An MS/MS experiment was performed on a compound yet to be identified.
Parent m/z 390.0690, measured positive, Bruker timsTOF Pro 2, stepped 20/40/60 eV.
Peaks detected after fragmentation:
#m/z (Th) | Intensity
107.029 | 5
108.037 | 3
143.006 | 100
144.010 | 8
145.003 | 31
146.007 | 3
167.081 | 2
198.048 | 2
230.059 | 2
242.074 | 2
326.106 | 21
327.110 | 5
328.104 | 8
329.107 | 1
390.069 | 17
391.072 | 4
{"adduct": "[M+H]+", "formula": "C15H17ClFN3O4S", "groups": "sulfonamide; benzene ring; aryl fluoride; aryl chloride", "smiles": "Cc1noc(C2CCC(CNS(=O)(=O)Cc3cc(Cl)ccc3F)O2)n1"}
